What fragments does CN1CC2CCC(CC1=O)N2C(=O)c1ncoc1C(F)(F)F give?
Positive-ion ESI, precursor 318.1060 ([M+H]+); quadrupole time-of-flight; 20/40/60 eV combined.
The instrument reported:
77.040,8%  79.056,9%  113.999,8%  163.996,54%(C5HF3NO2+)  276.096,100%(C11H13F3N3O2+)  287.065,11%(C12H10F3N2O3+)  300.096,48%(C13H13F3N3O2+)  318.107,73%(C13H15F3N3O3+)
